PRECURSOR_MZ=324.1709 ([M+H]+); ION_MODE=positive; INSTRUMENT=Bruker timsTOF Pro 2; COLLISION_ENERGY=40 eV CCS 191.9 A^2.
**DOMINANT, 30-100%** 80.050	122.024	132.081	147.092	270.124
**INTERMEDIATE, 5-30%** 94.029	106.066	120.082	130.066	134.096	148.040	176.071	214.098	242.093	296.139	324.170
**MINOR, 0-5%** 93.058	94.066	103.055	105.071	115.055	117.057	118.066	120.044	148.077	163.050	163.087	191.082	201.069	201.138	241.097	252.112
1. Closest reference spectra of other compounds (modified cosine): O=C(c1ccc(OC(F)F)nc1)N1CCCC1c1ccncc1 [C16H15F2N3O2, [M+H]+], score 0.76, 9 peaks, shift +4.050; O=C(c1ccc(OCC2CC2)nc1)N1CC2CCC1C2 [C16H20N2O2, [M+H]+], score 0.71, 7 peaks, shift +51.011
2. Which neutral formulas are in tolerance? C10H23FN7O2P (+0.4 ppm), C19H21N3O2 (+0.8 ppm), C9H22FN9OS (-4.9 ppm), C15H17N9 (+9.1 ppm), C7H18F5N9 (+9.6 ppm); 29 CHNOPSFCl formulas within 10 ppm
3. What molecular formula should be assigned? C19H21N3O2
4. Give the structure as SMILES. O=C(c1ccnc(OC2CCC2)c1)N1CCCC1c1ccncc1
